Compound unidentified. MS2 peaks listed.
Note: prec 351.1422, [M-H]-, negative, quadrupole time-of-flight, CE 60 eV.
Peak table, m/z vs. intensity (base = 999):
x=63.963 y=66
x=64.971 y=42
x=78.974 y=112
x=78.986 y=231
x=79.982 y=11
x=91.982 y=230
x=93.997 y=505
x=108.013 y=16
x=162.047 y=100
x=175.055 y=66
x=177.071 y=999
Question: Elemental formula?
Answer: C14H28N2O4S2
Question: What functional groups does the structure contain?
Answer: sulfonamide; piperidine
Question: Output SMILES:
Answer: C1CCN(S(=O)(=O)CCC2CCCCC2)CC1NS(C)(=O)=O
Question: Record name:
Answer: N-[1-(2-cyclohexylethanesulfonyl)piperidin-3-yl]methanesulfonamide
